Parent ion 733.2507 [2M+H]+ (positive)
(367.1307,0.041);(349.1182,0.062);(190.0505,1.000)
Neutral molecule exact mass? 366.1216. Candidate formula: C20H18N2O5. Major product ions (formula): 367.1307 C20H19N2O5+; 349.1182 C20H17N2O4+; 190.0505 C10H8NO3+. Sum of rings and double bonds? 13. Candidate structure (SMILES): CC1Oc2c(cccc2C(=O)N2CCc3cccc(C(=O)O)c3C2)NC1=O. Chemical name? 2-(2-methyl-3-oxo-3,4-dihydro-2H-1,4-benzoxazine-8-carbonyl)-1,2,3,4-tetrahydroisoquinoline-8-carboxylic acid. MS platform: Bruker timsTOF Pro 2. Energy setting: 60 eV. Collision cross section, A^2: 257.7.
